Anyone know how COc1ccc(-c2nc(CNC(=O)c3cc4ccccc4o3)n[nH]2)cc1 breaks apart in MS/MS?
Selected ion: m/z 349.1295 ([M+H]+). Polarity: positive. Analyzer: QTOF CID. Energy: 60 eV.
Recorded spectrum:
TALL (above 30% of base peak): m/z 89.039, 134.060, 145.029
MEDIUM (5-30%): m/z 91.042, 119.037
Ion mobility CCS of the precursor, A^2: 189.5
